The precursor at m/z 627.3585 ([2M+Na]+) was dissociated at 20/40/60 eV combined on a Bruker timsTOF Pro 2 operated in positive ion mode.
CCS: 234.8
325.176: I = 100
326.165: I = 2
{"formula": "C15H22N6O", "fragments": "325.176 C15H22N6NaO+", "smiles": "CN(C)c1ccncc1CNCC1CCC(c2ncn[nH]2)O1"}
